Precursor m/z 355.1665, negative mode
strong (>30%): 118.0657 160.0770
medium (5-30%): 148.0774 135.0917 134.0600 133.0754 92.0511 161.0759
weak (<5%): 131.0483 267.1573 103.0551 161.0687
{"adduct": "[M+HCOO]-", "formula": "C19H22N2O2", "rdbe": "10", "smiles": "CC(=O)Nc1cccc(C(C)NC(=O)CCc2ccccc2)c1", "instrument": "Bruker timsTOF Pro 2", "collision_energy": "60 eV", "ccs": "187.3"}
